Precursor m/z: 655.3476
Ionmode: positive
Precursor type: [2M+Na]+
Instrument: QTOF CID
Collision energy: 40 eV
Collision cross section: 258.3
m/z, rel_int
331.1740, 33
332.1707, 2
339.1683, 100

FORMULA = C18H24N2O3
PRECURSOR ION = C36H48N4NaO6+
FRAGMENTS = 339.1683 C18H24N2NaO3+
